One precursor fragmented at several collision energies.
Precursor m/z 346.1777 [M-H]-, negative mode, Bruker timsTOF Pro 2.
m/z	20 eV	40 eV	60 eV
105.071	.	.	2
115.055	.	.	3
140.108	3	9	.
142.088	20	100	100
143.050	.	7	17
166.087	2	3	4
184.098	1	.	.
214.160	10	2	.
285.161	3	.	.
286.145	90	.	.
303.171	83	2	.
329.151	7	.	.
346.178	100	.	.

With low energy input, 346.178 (C18H24N3O4-) is the prominent product ion; with high energy input, 142.088 (C7H12NO2-) is.
Question: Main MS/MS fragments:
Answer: 303.171 C17H23N2O3-; 286.145 C17H20NO3-; 214.160 C15H20N-; 143.050 C10H7O-; 142.088 C7H12NO2-
Question: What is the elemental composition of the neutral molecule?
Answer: C18H25N3O4
Question: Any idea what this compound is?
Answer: 1-[3-(carbamoylamino)-3-(2-methylphenyl)propanoyl]-3-methylpiperidine-2-carboxylic acid
Question: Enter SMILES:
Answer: Cc1ccccc1C(CC(=O)N1CCCC(C)C1C(=O)O)NC(N)=O
